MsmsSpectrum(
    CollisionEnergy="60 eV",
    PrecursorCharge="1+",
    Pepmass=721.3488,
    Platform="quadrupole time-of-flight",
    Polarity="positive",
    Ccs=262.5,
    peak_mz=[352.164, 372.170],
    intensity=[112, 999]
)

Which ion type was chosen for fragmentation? [2M+Na]+. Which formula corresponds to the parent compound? C18H24FN3O3.
